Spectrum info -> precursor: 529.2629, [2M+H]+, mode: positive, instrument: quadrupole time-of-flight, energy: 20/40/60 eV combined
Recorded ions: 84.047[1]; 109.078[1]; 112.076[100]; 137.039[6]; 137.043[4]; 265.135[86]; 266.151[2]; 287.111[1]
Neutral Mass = 264.1274
Formula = C14H17FN2O2
Fragments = 112.076 C6H10NO+
Smiles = CCN1CC(NC(=O)c2ccc(C)c(F)c2)CC1=O
